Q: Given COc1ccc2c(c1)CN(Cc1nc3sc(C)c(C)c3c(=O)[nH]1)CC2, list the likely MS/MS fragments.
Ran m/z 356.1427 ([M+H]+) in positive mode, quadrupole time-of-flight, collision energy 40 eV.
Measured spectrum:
- up to 5%: 147.0813 [C10H11O+]	174.0922 [C11H12NO+]	149.0966 [C10H13O+]	222.0702 [C10H12N3OS+]	161.0842 [C10H11NO+]	145.0894 [C10H11N+]	162.0917 [C10H12NO+]
- 5 to 30%: 166.0331	135.0814 [C9H11O+]
- over 30%: 176.1079 [C11H14NO+]	193.0438 [C9H9N2OS+]
CCS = 189.0
